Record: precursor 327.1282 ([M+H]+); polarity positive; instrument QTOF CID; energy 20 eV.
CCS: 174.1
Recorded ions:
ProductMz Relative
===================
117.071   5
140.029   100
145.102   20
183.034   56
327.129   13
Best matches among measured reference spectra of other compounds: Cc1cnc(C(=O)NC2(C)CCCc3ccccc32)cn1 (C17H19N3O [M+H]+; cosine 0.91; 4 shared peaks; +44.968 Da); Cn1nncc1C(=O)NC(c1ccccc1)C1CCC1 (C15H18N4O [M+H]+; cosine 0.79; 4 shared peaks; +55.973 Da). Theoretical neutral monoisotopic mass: 326.1201. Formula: C17H18N4OS. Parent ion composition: C17H19N4OS+. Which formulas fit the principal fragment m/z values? 183.034 C6H7N4OS+, 145.102 C11H13+, 140.029 C5H6N3S+, 117.071 C9H9+. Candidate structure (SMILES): Cc1ccccc1C1(NC(=O)Nc2snc(C)c2C#N)CCC1.
